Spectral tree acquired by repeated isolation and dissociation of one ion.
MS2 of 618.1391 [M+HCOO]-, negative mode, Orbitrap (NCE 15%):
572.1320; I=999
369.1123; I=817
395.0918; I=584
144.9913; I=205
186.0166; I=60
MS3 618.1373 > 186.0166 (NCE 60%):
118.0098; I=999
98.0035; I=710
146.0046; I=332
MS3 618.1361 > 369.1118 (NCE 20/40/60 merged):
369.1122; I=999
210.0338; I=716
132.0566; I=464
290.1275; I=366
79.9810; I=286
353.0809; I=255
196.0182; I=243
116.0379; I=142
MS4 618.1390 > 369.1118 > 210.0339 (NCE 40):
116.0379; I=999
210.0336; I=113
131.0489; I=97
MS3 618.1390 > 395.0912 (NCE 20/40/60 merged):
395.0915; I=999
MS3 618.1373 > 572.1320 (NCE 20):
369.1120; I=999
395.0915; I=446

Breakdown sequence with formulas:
C26H23F3N7O6S- -(CH2O2)-> C25H21F3N7O4S-
Formula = C25H22F3N7O4S
Class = Organic nitrogen compounds > Organonitrogen compounds > Amines
Smiles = CN(c1ccc(NC(=O)Nc2ccc(OC(F)(F)F)cc2)cc1)c1ccnc(Nc2cccc(S(N)(=O)=O)c2)n1
